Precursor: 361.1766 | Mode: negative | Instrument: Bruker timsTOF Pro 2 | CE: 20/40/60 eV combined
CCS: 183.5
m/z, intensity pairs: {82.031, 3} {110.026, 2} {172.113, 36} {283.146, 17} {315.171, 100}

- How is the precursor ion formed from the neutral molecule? [M+HCOO]-
- MolecularFormula: C18H24N2O3
- Suggested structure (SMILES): c1cccc(OC)c1C1(CNC(=O)C2CCC(=O)N2)CCCC1
